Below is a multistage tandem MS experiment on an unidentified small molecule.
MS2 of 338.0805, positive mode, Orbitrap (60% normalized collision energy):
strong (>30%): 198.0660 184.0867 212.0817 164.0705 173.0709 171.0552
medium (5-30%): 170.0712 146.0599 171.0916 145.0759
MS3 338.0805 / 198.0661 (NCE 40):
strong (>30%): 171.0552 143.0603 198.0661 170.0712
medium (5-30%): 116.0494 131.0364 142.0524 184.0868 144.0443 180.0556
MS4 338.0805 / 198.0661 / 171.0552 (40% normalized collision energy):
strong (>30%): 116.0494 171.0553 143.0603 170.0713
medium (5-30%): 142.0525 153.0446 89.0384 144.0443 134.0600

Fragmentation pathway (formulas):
C14H16N3O5S+, minus C3H8O4S gives C11H8N3O+, minus CHN gives C10H7N2O+
1. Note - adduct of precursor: [M+H]+
2. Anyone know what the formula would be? C14H15N3O5S
3. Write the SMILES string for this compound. c1ccc(NC(=O)C(C)S(C)(=O)=O)cc1-n1ccc(C(=O)O)n1
4. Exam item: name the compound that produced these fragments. 1-[3-(2-methanesulfonylpropanamido)phenyl]-1H-pyrazole-3-carboxylic acid
